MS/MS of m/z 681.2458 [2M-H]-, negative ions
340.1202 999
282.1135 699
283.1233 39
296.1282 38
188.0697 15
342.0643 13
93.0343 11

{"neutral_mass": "341.1263", "formula": "C19H19NO5", "smiles": "OC(=O)COc1cccc(C(=O)N2CCC(Oc3ccccc3)C2)c1", "instrument": "Bruker timsTOF Pro 2", "collision_energy": "40 eV", "ccs": "242.9"}
